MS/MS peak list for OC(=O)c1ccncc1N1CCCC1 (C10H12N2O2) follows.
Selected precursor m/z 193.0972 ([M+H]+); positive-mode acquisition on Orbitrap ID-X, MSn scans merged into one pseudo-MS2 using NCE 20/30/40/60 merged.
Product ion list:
53.0385 (7.2) "C4H5+" | 79.0415 (3.2) "C5H5N+" | 80.0493 (11.2) "C5H6N+" | 81.0571 (3.2) | 82.0649 (7.8) | 94.0650 (4.6) | 107.0602 (3.6) "C6H7N2+" | 117.0572 (3.5) "C8H7N+" | 122.0963 (4.6) | 132.0806 (10.8) "C9H10N+" | 149.1071 (100.0) "C9H13N2+" | 193.0971 (15.1) "C10H13N2O2+"
